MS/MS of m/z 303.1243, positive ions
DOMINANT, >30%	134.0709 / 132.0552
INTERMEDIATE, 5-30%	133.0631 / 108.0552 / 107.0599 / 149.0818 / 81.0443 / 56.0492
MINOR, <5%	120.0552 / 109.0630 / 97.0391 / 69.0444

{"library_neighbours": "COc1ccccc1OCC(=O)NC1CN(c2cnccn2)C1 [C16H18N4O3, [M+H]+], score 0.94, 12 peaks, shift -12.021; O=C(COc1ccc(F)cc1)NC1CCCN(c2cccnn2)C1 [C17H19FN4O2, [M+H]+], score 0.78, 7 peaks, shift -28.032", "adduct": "[M+H]+", "formula": "C15H15FN4O2", "smiles": "O=C(COc1ccc(F)cc1)NC1CN(c2cnccn2)C1", "name": "2-(4-fluorophenoxy)-N-[1-(pyrazin-2-yl)azetidin-3-yl]acetamide", "instrument": "Orbitrap ID-X", "collision_energy": "NCE 60%"}
